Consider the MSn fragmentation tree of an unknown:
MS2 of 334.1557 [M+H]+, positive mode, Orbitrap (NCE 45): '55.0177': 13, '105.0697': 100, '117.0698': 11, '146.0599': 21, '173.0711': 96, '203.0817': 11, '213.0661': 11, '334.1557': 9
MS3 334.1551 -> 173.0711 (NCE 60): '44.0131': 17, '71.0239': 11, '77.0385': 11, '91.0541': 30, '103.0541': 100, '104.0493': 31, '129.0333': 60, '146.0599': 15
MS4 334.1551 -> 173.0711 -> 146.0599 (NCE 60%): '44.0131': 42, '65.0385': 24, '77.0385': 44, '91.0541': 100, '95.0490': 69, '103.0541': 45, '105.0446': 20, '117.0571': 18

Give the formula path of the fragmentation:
C20H20N3O2+ -(C10H11NO)-> C10H9N2O+ -(CHN)-> C9H8NO+
Question: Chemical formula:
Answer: C20H19N3O2
Question: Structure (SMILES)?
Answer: CC(NC(=O)Cn1cnc(-c2ccccc2)cc1=O)c1ccccc1
